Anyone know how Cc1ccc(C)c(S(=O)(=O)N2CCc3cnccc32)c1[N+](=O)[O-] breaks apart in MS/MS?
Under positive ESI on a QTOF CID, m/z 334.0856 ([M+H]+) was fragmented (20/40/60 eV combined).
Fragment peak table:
92.0507:4 93.0583:27 119.0613:63 223.1239:6 334.0876:100
CCS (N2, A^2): 168.4
